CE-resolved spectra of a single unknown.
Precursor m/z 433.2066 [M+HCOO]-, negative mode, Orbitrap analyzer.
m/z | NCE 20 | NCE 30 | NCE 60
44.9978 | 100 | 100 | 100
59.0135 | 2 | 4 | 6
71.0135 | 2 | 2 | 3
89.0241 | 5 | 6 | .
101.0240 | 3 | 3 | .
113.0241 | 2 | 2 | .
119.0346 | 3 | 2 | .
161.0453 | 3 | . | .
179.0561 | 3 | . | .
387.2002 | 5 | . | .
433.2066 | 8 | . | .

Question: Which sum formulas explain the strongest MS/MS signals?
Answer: 44.9978 CHO2-
Question: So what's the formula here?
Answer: C19H32O8
Question: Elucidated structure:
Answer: CC(=O)C=CC1(O)C(C)CC(OC2OC(CO)C(O)C(O)C2O)CC1(C)C
